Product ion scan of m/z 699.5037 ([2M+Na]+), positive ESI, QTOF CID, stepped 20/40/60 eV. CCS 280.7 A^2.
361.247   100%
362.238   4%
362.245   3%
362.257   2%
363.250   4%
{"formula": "C19H34N2O3"}
